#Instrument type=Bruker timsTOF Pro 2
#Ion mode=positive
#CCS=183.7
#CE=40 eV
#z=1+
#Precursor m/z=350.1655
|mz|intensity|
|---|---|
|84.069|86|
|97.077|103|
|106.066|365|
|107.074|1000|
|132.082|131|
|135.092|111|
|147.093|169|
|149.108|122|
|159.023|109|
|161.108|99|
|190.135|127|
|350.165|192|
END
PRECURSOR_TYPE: [M+H]+. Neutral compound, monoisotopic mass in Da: 349.1572. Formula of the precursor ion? C16H24N5O2S+. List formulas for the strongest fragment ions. 190.135 C11H16N3+; 149.108 C9H13N2+; 147.093 C9H11N2+; 135.092 C8H11N2+; 132.082 C9H10N+; 107.074 C7H9N+; 106.066 C7H8N+; 97.077 C5H9N2+. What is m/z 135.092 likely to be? C8H11N2+. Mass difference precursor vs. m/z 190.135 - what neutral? C5H8N2O2S. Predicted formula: C16H23N5O2S. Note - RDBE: 8. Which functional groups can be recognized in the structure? tertiary amine; sulfonamide; pyridine; piperazine; imidazole. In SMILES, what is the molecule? Cc1cccnc1CN1CCN(S(=O)(=O)c2cn(C)c(C)n2)CC1.
